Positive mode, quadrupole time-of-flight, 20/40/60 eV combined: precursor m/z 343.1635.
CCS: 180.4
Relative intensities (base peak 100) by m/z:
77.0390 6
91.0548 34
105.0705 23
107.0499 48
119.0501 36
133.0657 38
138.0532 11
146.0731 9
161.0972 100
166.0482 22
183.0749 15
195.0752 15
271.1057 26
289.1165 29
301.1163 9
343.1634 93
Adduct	[M+H]+
Neutral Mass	342.1555
Precursor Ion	C17H22F3N2O2+
Fragments	289.1165 C13H16F3N2O2+; 271.1057 C13H14F3N2O+; 166.0482 C6H7F3NO+
Diagnostic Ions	77.0390 = phenyl
Formula	C17H21F3N2O2
Rdbe	7
Groups	amide; secondary amine; benzene ring; pyrrolidine; trifluoromethyl
Smiles	O=C(NCc1ccccc1OC1CCC1)C1CNCC1C(F)(F)F
